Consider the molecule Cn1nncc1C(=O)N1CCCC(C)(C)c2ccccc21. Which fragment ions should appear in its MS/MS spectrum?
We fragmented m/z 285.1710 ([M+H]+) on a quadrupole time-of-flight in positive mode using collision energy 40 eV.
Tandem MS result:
peak_list <- data.frame(Mz = c(118.066, 128.051, 132.045, 132.082, 142.066, 146.061, 146.097, 160.076, 160.113, 174.092, 202.123, 285.172),
  intensity = c(9, 24, 18, 24, 33, 38, 8, 98, 11, 23, 7, 100),
  label = c("C8H8N+", "C9H6N+", "C8H6NO+", "C9H10N+", "C10H8N+", "C9H8NO+", "C10H12N+", "C10H10NO+", "C11H14N+", "C11H12NO+", "C13H16NO+", "C16H21N4O+"))
Ion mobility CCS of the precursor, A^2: 164.9
